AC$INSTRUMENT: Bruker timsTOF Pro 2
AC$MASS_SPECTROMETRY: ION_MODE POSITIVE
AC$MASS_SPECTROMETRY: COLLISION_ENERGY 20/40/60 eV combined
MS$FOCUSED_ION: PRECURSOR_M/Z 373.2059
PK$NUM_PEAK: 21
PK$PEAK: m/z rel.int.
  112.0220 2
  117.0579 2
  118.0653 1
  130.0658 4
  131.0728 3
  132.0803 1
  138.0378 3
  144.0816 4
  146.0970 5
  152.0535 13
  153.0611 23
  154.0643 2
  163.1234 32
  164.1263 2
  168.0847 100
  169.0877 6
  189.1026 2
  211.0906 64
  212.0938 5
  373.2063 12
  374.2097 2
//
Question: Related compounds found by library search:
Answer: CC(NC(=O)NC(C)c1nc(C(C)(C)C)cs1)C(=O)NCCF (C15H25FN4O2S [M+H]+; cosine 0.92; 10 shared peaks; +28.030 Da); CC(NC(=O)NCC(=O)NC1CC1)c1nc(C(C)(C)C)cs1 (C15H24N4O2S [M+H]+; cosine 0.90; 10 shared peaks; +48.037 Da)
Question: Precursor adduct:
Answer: [M+H]+
Question: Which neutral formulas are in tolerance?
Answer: C20H28N4OS (+0.6 ppm), C22H29ClN2O (+4.8 ppm), C22H26F2N2O (-7.2 ppm), C14H28ClF3N6 (-8.0 ppm), C17H29ClF4N2 (+8.3 ppm); 57 CHNOPSFCl formulas within 10 ppm
Question: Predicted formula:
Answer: C20H28N4OS
Question: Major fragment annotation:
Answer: 211.0906 C10H15N2OS+; 168.0847 C9H14NS+; 163.1234 C10H15N2+
Question: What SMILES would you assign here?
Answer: CC(NC(=O)N1CCC(c2ccncc2)CC1)c1nc(C(C)(C)C)cs1
Question: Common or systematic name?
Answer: N-[1-(4-tert-butyl-1,3-thiazol-2-yl)ethyl]-4-(pyridin-4-yl)piperidine-1-carboxamide
